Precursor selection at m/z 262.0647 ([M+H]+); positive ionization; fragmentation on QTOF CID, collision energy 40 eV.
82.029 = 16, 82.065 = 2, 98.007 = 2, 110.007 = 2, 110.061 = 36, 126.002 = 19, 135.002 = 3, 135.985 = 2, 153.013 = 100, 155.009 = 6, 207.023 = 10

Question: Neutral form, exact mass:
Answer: 261.0572
Question: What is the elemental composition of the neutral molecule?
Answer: C12H11N3O2S
Question: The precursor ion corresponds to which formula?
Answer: C12H12N3O2S+
Question: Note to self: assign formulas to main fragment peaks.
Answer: 153.013 C6H5N2OS+; 110.061 C6H8NO+; 82.029 C4H4NO+
Question: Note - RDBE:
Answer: 9
Question: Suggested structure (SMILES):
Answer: C#CCNC(=O)CCn1cnc2sccc2c1=O
